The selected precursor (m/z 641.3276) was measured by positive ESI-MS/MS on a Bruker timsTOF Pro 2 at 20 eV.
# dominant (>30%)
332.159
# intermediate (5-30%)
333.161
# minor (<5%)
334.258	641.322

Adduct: [2M+Na]+
Neutral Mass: 309.1689
Formula: C15H23N3O4
Fragments: 332.159 C15H23N3NaO4+
